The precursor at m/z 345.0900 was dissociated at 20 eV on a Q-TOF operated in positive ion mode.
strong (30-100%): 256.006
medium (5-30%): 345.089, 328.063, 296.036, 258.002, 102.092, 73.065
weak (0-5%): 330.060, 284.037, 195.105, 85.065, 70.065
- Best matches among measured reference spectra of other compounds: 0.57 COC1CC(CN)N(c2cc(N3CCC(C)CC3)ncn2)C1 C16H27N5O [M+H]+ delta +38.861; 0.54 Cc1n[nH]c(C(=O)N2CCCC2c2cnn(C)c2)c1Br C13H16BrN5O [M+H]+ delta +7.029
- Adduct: [M+H]+
- Candidate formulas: C12H16F4N2O3S (+2.8 ppm), C18H17O5P (+4.0 ppm), C10H16ClF3N6S (+8.6 ppm); 106 CHNOPSFCl formulas within 10 ppm
- What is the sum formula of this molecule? C12H16F4N2O3S
- For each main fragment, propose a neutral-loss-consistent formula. 328.063 C12H14F4NO3S+; 256.006 C8H6F4NO2S+; 102.092 C5H12NO+
- Give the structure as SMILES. C(C)(N)(CNc1ccc(F)cc1S(=O)(=O)C(F)(F)F)COC
